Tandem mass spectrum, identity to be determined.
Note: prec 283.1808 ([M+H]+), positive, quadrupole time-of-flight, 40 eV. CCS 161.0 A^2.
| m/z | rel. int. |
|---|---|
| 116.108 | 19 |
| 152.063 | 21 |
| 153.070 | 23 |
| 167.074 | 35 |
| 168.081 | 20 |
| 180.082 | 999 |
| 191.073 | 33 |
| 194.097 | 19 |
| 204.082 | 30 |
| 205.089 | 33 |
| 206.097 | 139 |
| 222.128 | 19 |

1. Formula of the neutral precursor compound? C18H22N2O
2. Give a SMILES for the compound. CC(C)NCC(O)Cn1c2ccccc2c2ccccc21
3. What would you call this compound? 1-(9H-carbazol-9-yl)-3-[(propan-2-yl)amino]propan-2-ol
